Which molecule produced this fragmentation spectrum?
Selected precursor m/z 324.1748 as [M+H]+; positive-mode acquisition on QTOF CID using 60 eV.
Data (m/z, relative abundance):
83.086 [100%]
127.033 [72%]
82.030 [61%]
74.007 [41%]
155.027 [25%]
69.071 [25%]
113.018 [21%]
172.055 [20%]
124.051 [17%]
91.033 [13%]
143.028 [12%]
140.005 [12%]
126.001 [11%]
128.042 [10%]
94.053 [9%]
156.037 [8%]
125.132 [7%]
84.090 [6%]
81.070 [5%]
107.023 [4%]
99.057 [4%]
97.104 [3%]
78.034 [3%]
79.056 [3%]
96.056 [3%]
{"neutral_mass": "323.1667", "precursor_ion": "C16H26N3O2S+", "fragments": "155.027 C6H7N2OS+; 127.033 C5H7N2S+; 83.086 C6H11+; 82.030 C4H4NO+; 69.071 C5H9+", "formula": "C16H25N3O2S", "rdbe": "6", "groups": "amide; thioether; pyrimidine", "smiles": "CSc1nc(=O)cc(CNC(=O)C2CC(C)CC(C)(C)C2)[nH]1", "name": "3,3,5-trimethyl-N-{[2-(methylsulfanyl)-6-oxo-3,6-dihydropyrimidin-4-yl]methyl}cyclohexane-1-carboxamide"}
